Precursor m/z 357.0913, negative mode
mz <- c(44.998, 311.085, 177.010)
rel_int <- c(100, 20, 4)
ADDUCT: [M+HCOO]-
CANDIDATE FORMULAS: C17H16N2O2S (-0.5 ppm), C15H10F2N6 (-1.3 ppm), C14H14F2N2O4 (+3.0 ppm), C10H13FN8OS (+4.5 ppm); 29 CHNOPSFCl formulas within 5 ppm
FORMULA: C17H16N2O2S
RDBE: 11
GROUPS: amide, pyridine, furan, thiophene
SMILES: Cc1cc(C(=O)NCc2ccnc(-c3ccsc3)c2)c(C)o1
INSTRUMENT: Orbitrap ID-X
COLLISION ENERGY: NCE 15%
